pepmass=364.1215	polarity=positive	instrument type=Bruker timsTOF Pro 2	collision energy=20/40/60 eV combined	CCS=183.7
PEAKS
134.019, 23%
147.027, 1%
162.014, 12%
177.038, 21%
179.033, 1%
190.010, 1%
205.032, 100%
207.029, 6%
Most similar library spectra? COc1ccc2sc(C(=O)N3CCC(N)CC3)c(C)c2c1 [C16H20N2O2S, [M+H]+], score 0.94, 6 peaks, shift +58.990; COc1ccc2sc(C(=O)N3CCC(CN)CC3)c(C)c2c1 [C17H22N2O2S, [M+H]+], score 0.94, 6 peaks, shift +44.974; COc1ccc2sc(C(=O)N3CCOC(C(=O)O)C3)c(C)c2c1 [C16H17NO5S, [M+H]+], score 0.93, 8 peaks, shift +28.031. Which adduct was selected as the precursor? [M+H]+. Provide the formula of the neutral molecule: C18H21NO5S. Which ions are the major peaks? 205.032 C11H9O2S+; 177.038 C10H9OS+; 134.019 C8H6S+. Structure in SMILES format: COc1ccc2sc(C(=O)N(CC(=O)O)C3CCOCC3)c(C)c2c1.
